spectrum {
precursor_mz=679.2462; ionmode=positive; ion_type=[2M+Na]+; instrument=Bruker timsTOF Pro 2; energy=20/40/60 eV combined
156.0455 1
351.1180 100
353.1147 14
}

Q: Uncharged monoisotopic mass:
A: 328.1279
Q: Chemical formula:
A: C15H24N2O2S2
Q: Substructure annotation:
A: alcohol, urea, thioether, thiophene
Q: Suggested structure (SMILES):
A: CC(C)CC(NC(=O)NCC1(O)CCSC1)c1cccs1
